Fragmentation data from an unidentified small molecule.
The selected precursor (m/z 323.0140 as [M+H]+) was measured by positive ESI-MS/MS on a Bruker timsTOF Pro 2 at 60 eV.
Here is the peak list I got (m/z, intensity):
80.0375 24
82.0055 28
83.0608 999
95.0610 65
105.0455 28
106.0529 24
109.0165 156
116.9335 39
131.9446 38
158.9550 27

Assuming [M+H]+, what neutral mass results? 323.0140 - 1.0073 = 322.0067 Da.
Allowing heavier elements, C12H11BrN4O2 fits at +0.6 ppm (RDBE 9).
Assign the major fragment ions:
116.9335 C3H2Br+, loss of C9H10N4O2
95.0610 C5H7N2+, loss of C7H5BrN2O2
83.0608 C4H7N2+, loss of C8H5BrN2O2
Structural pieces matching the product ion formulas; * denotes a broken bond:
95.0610 *Cn1cc(C)cn1
83.0608 *n1cc(C)cn1
Note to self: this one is Cc1cnn(CCc2nc(-c3ccc(Br)o3)no2)c1, C12H11BrN4O2.
